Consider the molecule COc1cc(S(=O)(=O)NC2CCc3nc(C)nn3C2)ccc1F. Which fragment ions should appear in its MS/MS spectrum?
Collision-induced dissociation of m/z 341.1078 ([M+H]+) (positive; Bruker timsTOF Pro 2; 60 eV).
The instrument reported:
ABUNDANT (>30%)	95.030, 97.064, 110.072, 124.087
LESS ABUNDANT (5-30%)	77.039, 78.034, 110.016, 112.087, 121.065, 123.067, 125.040, 134.072, 136.087, 137.083, 151.098
Ion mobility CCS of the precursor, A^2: 177.7
